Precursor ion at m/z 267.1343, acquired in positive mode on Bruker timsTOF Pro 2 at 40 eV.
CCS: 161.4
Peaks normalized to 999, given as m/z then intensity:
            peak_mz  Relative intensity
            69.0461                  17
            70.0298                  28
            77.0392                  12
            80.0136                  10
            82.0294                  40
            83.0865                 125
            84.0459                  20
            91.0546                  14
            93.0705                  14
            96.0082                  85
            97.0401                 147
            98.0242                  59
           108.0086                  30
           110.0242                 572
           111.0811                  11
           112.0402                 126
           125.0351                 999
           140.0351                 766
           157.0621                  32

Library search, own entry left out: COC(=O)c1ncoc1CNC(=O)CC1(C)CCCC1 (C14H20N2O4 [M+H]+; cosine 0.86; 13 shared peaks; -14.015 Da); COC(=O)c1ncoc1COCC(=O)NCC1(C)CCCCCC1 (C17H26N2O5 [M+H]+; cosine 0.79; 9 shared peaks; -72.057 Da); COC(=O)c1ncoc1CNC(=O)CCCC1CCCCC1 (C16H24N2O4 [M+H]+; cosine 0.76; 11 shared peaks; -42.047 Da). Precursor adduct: [M+H]+. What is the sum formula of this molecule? C13H18N2O4. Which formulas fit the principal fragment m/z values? 140.0351 C6H6NO3+; 125.0351 C5H5N2O2+; 112.0402 C5H6NO2+; 110.0242 C5H4NO2+; 97.0401 C4H5N2O+. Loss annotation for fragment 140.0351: C7H13NO. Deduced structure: COC(=O)c1ncoc1CNC(=O)CCCC1CC1. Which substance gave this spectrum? methyl 5-[(4-cyclopropylbutanamido)methyl]-1,3-oxazole-4-carboxylate.
